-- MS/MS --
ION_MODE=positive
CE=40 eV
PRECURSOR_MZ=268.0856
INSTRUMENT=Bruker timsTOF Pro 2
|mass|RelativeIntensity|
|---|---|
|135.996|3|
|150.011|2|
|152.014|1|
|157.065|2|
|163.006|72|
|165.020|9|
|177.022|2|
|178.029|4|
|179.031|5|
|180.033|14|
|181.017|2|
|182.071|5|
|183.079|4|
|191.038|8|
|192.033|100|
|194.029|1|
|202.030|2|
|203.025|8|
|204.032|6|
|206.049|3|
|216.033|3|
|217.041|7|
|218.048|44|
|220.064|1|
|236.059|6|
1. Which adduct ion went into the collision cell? [M+H]+
2. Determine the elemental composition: C12H14ClN3O2
3. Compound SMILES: COCC(O)CNc1ccc2cc(Cl)cnc2n1
